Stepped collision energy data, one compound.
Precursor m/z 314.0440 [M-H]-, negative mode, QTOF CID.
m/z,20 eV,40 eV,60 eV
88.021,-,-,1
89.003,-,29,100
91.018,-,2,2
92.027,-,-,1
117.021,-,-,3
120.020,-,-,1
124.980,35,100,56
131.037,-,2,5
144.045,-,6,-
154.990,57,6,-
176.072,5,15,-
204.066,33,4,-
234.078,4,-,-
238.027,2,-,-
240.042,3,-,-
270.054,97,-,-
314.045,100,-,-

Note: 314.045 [C13H13ClNO6-] is the top peak at low CE, replaced by 89.003 [C6HO-] once the energy is high.
Fragments	270.054 C12H13ClNO4-, 204.066 C11H10NO3-, 154.990 C7H4ClO2-, 124.980 C6H2ClO-, 89.003 C6HO-
Formula	C13H14ClNO6
Name	2-[(7-chloro-1,3-dioxaindan-5-yl)formamido]-4-methoxybutanoic acid
Smiles	COCCC(NC(=O)c1cc(Cl)c2c(c1)OCO2)C(=O)O
